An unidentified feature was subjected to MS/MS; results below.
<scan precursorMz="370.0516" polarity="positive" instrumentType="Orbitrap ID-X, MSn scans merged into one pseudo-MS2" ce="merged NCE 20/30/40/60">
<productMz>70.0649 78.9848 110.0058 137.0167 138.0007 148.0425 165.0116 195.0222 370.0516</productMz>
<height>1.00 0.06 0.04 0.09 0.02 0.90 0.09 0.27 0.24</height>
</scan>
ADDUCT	[M+H]+
FORMULA	C14H15N3O5S2
SMILES	CS(=O)(=O)N1CCCC1C(=O)Nc1nc2cc3c(cc2s1)OCO3
